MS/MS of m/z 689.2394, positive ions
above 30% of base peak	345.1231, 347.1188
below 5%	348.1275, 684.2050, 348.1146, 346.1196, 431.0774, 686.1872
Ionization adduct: [2M+H]+
What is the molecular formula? C16H17ClN6O
Instrument: Bruker timsTOF Pro 2
Which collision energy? 20 eV
CCS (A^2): 239.4
